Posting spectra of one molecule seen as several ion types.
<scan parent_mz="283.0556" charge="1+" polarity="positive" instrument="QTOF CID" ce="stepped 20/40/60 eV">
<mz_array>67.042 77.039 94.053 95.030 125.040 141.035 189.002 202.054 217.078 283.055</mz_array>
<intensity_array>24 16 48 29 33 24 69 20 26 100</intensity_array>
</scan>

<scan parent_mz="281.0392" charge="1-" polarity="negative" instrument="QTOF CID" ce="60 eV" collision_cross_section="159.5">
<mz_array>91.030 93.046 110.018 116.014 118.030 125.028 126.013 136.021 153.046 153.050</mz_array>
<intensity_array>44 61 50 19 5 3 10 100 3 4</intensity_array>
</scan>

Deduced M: 282.0483 from 283.0556 as [M+H]+; 282.0465 from 281.0392 as [M-H]-.
Neutral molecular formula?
C12H11FN2O3S
List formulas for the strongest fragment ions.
from the [M+H]+ precursor, 189.002 C7H6FO3S+; 125.040 C7H6FO+; 95.030 C6H4F+; 94.053 C5H6N2+; 77.039 C6H5+
Candidate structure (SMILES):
COc1cc(S(=O)(=O)Nc2ccccn2)ccc1F
